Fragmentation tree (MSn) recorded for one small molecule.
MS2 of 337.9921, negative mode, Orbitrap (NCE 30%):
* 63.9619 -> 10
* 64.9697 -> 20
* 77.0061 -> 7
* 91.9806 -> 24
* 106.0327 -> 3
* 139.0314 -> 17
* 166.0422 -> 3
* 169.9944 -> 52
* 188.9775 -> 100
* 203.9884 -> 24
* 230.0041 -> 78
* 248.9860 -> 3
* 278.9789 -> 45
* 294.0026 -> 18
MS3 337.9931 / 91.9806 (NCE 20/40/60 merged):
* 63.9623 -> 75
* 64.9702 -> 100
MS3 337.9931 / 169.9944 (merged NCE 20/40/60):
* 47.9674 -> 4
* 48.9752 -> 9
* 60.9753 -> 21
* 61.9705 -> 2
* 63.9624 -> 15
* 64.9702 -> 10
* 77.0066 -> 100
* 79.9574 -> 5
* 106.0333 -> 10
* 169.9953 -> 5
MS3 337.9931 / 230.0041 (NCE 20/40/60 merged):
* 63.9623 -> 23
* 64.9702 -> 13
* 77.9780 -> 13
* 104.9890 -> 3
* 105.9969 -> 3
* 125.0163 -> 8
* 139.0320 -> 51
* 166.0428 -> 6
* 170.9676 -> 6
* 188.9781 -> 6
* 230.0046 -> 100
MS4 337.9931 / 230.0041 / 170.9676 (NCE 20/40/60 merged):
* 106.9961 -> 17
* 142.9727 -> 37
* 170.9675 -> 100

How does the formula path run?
C11H13ClNO5S2-, minus C10H11ClO3S gives CH2NO2S-
C11H13ClNO5S2-, minus C8H5ClO2 gives C3H8NO3S2-
C11H13ClNO5S2-, minus C2H4O3S gives C9H9ClNO2S-, minus C2H5NO gives C7H4ClOS-
Q: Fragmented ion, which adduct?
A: [M-H]-
Q: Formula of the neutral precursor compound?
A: C11H14ClNO5S2
Q: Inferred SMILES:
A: Cc1c(C(=O)O)cc(Cl)cc1S(=O)(=O)NCC[S+](C)[O-]
